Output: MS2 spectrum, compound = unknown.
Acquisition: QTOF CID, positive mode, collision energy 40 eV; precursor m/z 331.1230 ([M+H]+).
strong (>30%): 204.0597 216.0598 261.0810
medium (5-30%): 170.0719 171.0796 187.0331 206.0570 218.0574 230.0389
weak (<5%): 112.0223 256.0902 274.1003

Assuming [M+H]+, subtracting the adduct gives 331.1230 - 1.0073 = 330.1157 Da for the neutral.
Mass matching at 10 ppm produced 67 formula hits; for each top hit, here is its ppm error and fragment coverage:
C16H18N4O2S +2.0 ppm, 98%
C14H20FN2O4P +3.8 ppm, 98%
C13H16F2N4O4 +5.3 ppm, 95%
Result: C16H18N4O2S (+2.0 ppm, RDBE 10). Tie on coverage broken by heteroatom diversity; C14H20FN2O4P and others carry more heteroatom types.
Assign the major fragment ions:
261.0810 C12H13N4OS+, loss of C4H6O
230.0389 C11H8N3OS+, loss of C5H11NO
216.0598 C11H10N3S+, loss of C5H9NO2
204.0597 C10H10N3S+, loss of C6H9NO2
187.0331 C10H7N2S+, loss of C6H12N2O2
Hit: N-({[2-(pyridin-2-ylsulfanyl)pyridin-4-yl]carbamoyl}methyl)butanamide, C16H18N4O2S, CCCC(=O)NCC(=O)Nc1ccnc(Sc2ccccn2)c1
